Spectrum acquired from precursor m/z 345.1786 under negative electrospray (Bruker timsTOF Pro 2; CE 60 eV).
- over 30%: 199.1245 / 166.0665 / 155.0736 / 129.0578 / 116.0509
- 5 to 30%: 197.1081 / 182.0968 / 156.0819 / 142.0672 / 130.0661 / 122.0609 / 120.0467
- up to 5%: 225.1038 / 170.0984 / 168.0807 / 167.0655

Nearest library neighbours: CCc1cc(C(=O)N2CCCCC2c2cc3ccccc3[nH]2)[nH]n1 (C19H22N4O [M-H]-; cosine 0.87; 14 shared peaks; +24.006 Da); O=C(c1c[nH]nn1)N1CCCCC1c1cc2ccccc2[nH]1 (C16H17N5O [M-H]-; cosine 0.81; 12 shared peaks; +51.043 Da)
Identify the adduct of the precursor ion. [M-H]-
Assigned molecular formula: C20H24F2N2O
Any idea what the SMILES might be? [nH]1c(C2CCCCN2C(=O)C2CCCC(F)(F)C2)cc2ccccc12
